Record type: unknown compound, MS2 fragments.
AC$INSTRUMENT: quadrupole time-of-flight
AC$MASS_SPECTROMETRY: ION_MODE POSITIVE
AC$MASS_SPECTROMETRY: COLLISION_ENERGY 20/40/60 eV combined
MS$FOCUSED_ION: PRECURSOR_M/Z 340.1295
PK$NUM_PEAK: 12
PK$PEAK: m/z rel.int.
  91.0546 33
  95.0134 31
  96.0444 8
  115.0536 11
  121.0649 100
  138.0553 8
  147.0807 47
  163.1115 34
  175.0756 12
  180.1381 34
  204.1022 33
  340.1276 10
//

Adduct [M+H]+ -> M = 340.1295 - 1.0073 = 339.1222 Da
10 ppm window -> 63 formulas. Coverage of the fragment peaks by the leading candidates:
C18H17N3O4 +0.9 ppm, 100%
C11H17N9O2S -1.1 ppm, 100%
C15H18FN3O5 -2.4 ppm, 100%
Fragment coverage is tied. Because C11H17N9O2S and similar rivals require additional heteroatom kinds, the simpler C18H17N3O4 is chosen (+0.9 ppm; RDBE 12).
Consistent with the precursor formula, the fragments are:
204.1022 C12H14NO2+, loss of C6H4N2O2
175.0756 C11H11O2+, loss of C7H7N3O2
147.0807 C10H11O+, loss of C8H7N3O3
121.0649 C8H9O+, loss of C10H9N3O3
91.0546 C7H7+, loss of C11H11N3O4; benzyl/tropylium
These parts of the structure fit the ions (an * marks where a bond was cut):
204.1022 *CNC(=O)C1CC1c1ccc(OC)cc1
175.0756 *C(=O)C1CC1c1ccc(OC)cc1
147.0807 *C1CC1c1ccc(OC)cc1
121.0649 *C(*)c1ccc(OC)cc1
Best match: COc1ccc(C2CC2C(=O)NCc2noc(-c3ccco3)n2)cc1 [C18H17N3O4]
